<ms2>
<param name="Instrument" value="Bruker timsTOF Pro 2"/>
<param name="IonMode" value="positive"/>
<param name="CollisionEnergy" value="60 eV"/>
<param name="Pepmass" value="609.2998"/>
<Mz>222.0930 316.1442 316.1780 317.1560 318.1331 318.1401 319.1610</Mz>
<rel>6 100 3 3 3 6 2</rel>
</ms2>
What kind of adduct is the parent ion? [2M+Na]+. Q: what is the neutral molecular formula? C15H23N3OS. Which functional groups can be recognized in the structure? amide, thioether, pyrazole. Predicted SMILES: CCSC1CCCCN(C(=O)c2cc(C3CC3)[nH]n2)C1.
